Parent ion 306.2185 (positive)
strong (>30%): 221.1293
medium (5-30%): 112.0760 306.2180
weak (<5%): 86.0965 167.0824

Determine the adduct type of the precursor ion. [M+H]+. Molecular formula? C17H27N3O2. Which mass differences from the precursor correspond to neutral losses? C5H11N (piperidine) to 221.1293. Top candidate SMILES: CN(C(=O)NCC(c1ccco1)N1CCCCC1)C1CCC1. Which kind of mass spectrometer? Bruker timsTOF Pro 2. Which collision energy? 20 eV. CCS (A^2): 175.1.
